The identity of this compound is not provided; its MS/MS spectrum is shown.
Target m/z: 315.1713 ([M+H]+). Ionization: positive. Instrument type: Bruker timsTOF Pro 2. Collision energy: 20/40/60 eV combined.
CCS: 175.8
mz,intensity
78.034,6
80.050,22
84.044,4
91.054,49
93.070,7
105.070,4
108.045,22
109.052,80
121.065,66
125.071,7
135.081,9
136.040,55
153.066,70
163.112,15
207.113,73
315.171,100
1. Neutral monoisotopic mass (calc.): 314.1630
2. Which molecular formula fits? C18H22N2O3
3. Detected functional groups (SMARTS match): amide; methoxy; benzene ring; pyridine
4. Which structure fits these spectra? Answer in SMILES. O(C)c1ccccc1C(C)(C)CNC(=O)c1ccn(C)c(=O)c1
